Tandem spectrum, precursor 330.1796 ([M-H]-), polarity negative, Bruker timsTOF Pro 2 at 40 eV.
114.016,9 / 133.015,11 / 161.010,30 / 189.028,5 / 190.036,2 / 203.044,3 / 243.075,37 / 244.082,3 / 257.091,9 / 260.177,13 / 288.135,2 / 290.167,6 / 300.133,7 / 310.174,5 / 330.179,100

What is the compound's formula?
C16H24F3N3O
Annotate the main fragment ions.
300.133 C14H17F3N3O-, 290.167 C16H21FN3O-, 260.177 C15H22N3O-, 257.091 C12H12F3N2O-, 243.075 C11H10F3N2O-, 161.010 C6H2F3NO-, 133.015 C5H2F3N-, 114.016 C5H2F2N-
Detected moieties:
amide; tertiary amine; piperidine; trifluoromethyl
Identify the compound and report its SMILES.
CC(C)N(C)CC1CCN(C(=O)c2c[nH]c(C(F)(F)F)c2)CC1
Assigned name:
methyl(propan-2-yl)({1-[5-(trifluoromethyl)-1H-pyrrole-3-carbonyl]piperidin-4-yl}methyl)amine
